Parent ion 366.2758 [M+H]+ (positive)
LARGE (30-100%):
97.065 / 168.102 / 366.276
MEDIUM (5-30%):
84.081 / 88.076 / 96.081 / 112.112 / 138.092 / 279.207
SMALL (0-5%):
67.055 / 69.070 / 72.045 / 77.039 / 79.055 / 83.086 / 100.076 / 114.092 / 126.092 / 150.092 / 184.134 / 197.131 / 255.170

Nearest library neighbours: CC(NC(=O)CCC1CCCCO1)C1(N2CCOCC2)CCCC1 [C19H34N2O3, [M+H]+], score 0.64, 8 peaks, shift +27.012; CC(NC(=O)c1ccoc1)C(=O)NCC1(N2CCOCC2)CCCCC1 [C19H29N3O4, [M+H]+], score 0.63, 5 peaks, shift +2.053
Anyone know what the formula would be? C20H35N3O3
Which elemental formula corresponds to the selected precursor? C20H36N3O3+
Major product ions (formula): 279.207 C16H27N2O2+; 168.102 C9H14NO2+; 138.092 C8H12NO+; 112.112 C7H14N+; 97.065 C6H9O+
What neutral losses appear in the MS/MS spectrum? C4H9NO (morpholine) to 279.207
Suggested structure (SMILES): O=C(NCC1(N2CCOCC2)CCOCC1)C1CN(C2CCCCC2)C1
Instrument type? Bruker timsTOF Pro 2
Collision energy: stepped 20/40/60 eV
CCS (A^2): 191.1
